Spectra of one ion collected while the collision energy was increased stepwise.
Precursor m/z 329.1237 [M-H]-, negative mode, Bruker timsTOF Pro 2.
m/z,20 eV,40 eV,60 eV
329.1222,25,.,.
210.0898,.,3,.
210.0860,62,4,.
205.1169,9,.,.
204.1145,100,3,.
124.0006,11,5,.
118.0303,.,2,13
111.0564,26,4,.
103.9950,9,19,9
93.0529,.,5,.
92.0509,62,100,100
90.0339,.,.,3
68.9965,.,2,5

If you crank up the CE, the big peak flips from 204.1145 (C11H14N3O-) to 92.0509 (C6H6N-).
Question: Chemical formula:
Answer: C14H17F3N4O2
Question: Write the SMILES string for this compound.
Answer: O=C(Cc1ccccn1)N1CCN(C(=O)NCC(F)(F)F)CC1
Question: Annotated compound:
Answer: 4-[2-(pyridin-2-yl)acetyl]-N-(2,2,2-trifluoroethyl)piperazine-1-carboxamide
